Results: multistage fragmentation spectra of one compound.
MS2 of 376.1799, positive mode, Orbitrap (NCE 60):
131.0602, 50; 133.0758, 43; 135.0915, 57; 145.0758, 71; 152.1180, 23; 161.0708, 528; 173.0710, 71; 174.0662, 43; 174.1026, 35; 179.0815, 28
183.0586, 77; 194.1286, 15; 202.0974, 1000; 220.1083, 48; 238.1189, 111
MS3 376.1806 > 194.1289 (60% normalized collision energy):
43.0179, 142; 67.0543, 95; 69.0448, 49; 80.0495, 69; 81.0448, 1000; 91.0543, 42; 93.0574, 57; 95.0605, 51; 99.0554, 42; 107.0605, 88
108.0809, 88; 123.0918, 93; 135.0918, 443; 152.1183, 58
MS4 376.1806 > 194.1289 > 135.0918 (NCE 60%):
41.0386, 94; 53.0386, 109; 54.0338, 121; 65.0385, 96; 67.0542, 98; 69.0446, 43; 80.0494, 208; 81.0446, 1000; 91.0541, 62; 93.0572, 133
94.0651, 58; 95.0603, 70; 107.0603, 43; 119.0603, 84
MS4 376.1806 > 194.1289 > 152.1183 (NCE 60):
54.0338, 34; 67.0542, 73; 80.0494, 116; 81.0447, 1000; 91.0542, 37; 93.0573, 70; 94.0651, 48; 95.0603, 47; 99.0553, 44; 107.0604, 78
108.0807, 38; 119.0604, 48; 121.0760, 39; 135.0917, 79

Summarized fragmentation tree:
C18H26N5O2S+ -(C8H10N2OS)-> C10H16N3O+ -(C2H5NO)-> C8H11N2+
C18H26N5O2S+ -(C8H10N2OS)-> C10H16N3O+ -(C2H2O)-> C8H14N3+
1. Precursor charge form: [M+H]+
2. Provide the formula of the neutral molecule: C18H25N5O2S
3. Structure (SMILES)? CC(=O)NCC1CCn2ncc(C(=O)Nc3ncc(C(C)(C)C)s3)c2C1
